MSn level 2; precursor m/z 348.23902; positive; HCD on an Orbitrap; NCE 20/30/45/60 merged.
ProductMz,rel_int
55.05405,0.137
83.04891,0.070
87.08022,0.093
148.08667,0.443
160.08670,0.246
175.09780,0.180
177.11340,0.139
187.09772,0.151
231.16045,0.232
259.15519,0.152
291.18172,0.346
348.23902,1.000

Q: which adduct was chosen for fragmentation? [M+H]+
Formula: C18H29N5O2
Elucidated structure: CCC(C)(OC)C(=O)N1CCc2nc(N3CCN(C)CC3)ncc2C1
